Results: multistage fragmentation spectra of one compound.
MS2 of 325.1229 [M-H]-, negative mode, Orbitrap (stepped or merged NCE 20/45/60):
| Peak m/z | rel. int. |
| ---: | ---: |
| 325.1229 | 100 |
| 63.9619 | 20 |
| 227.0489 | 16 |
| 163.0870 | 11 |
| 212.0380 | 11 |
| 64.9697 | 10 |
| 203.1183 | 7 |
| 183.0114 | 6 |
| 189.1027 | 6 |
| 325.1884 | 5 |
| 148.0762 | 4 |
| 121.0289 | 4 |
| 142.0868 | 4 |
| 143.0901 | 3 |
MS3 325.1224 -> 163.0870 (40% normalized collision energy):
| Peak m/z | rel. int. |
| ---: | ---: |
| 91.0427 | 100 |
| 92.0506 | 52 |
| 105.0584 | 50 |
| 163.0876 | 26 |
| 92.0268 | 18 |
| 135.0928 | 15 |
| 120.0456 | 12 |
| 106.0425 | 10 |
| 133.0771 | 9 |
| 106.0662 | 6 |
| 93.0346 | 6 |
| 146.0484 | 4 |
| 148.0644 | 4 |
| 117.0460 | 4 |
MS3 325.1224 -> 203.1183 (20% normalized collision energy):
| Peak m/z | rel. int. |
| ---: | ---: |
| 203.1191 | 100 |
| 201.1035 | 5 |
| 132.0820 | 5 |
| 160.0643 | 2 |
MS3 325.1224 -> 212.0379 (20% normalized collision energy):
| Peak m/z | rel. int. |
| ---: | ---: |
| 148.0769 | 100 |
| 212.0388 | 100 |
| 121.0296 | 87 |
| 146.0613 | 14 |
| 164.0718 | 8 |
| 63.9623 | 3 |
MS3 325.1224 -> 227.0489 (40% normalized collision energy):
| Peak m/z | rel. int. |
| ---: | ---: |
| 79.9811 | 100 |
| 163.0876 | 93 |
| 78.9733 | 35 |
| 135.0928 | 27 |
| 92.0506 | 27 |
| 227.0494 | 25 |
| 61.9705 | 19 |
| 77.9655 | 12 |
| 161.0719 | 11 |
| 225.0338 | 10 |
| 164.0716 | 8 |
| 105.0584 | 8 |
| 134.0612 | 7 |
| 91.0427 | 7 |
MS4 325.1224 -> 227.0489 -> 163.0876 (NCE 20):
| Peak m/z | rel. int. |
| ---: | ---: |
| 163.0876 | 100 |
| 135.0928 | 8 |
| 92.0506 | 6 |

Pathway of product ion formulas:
C15H21N2O4S- -(C6H11NO)-> C9H10NO3S-
C15H21N2O4S- -(C6H10O)-> C9H11N2O3S-
Best-fit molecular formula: C15H22N2O4S. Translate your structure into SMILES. C(=O)(c1cccc(S(=O)(=O)NC2CCCOCC2)c1)N(C)C. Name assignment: N,N-dimethyl-3-[(oxepan-4-yl)sulfamoyl]benzamide.
